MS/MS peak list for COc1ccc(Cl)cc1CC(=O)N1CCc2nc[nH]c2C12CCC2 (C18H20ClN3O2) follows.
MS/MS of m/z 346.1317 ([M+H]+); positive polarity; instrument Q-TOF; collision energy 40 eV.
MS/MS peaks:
119.062   0.34
120.082   0.21
132.069   0.24
135.093   0.27
136.089   0.12
147.093   1.00
155.027   0.26
164.119   0.11
CCS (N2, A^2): 176.0
